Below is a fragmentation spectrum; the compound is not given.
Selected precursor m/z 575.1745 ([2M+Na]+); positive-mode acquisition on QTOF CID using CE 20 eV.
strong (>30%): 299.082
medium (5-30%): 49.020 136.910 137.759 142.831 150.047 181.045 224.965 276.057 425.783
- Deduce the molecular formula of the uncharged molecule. C14H16N2O2S
- Which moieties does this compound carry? amide, benzene ring, thiazole
- In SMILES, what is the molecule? CCOC(CNC(=O)c1cscn1)c1ccccc1
